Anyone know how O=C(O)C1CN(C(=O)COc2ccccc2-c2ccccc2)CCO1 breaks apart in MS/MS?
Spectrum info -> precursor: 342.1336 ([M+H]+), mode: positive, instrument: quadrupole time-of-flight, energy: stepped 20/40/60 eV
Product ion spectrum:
m/z 86.0606 intensidad 49
m/z 115.0546 intensidad 14
m/z 129.0703 intensidad 11
m/z 132.0660 intensidad 22
m/z 144.0658 intensidad 36
m/z 153.0703 intensidad 28
m/z 154.0774 intensidad 16
m/z 155.0859 intensidad 100
m/z 165.0702 intensidad 69
m/z 169.0651 intensidad 18
m/z 170.0726 intensidad 18
m/z 183.0808 intensidad 81
m/z 296.1286 intensidad 43
m/z 342.1340 intensidad 95
CCS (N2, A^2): 177.7
